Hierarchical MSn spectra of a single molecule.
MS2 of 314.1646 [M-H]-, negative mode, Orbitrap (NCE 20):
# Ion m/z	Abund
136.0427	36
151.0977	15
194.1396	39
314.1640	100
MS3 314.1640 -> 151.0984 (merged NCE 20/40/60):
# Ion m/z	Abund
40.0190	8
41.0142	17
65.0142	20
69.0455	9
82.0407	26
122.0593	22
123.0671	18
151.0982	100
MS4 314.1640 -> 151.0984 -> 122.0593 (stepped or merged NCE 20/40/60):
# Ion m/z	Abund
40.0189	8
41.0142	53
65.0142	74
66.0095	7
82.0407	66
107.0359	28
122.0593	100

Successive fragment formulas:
C13H24N5O2S- -(C6H13NO2S)-> C7H11N4- -(C2H5)-> C5H6N4-
{"formula": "C13H25N5O2S", "smiles": "CCNc1cc(NCCNS(=O)(=O)CCCC)nc(C)n1"}
